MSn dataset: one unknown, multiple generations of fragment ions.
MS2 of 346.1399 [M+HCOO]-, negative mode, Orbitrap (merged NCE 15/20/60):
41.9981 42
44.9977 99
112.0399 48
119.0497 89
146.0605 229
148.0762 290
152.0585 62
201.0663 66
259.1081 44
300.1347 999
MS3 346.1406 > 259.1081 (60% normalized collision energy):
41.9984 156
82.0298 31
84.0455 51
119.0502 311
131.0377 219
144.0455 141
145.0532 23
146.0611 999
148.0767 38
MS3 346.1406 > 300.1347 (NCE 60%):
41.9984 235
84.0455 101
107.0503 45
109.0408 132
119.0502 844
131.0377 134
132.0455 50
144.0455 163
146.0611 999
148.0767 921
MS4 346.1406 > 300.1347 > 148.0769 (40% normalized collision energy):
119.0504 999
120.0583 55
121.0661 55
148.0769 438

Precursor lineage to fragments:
C17H20N3O5- -(C3H5NO2)-> C14H15N2O3-
C17H20N3O5- -(CH2O2)-> C16H18N3O3- -(C7H8N2O2)-> C9H10NO-
- So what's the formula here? C16H19N3O3
- Resolved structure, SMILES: CCc1onc(C)c1NC(=O)N1CCc2ccc(O)cc2C1
